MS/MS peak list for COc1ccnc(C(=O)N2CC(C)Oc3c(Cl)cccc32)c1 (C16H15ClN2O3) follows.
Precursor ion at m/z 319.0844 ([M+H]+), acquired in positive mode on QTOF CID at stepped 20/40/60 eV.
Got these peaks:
+++ [30-100%]: 108.0450 [C6H6NO+], 319.0851 [C16H16ClN2O3+]. ++ [5-30%]: 136.0398 [C7H6NO2+], 93.0213. + [0-5%]: 283.1085 [C16H15N2O3+], 126.0555, 78.0345 [C5H4N+].
CCS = 170.0
